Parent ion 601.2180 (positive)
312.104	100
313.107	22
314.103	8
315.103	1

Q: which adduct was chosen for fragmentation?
[2M+Na]+
Composition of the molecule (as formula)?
C16H19NO2S
Fragment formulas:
312.104 C16H19NNaO2S+
Instrument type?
Bruker timsTOF Pro 2
Collision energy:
20/40/60 eV combined
CCS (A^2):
254.2
